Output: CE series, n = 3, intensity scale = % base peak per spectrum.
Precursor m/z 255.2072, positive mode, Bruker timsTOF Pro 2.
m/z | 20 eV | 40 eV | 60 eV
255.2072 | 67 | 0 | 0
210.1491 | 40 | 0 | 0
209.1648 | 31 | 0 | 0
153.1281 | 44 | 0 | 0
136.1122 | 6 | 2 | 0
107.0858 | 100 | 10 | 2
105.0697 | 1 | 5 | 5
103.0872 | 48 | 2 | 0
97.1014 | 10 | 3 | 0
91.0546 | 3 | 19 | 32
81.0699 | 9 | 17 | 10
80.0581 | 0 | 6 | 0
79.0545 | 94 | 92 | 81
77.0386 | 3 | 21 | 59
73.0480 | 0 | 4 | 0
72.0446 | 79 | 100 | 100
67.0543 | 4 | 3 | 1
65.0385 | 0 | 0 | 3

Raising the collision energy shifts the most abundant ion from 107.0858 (C8H11+) to 72.0446 (C3H6NO+).
Q: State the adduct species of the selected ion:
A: [M+H]+
Q: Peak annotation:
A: 210.1491 C12H20NO2+, 209.1648 C12H21N2O+, 153.1281 C10H17O+, 107.0858 C8H11+, 103.0872 C4H11N2O+, 91.0546 C7H7+, 81.0699 C6H9+, 79.0545 C6H7+
Q: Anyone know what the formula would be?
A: C14H26N2O2
Q: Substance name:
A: 1-{3-ethoxyspiro[3.4]octan-1-yl}-1,3,3-trimethylurea
Q: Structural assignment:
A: CCOC1CC(N(C)C(=O)N(C)C)C12CCCC2
